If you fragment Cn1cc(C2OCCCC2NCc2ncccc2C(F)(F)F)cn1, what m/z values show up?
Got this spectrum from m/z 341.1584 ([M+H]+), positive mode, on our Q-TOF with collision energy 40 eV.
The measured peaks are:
+++, over 30%	165.103 [C9H13N2O+]	95.061	137.072 [C7H9N2O+]
++, 5 to 30%	109.077	123.056 [C6H7N2O+]	83.061 [C4H7N2+]
+, up to 5%	177.064 [C7H8F3N2+]	124.076 [C7H10NO+]	121.077 [C7H9N2+]	83.050 [C5H7O+]	96.045 [C5H6NO+]	109.040 [C5H5N2O+]	99.069
CCS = 175.3
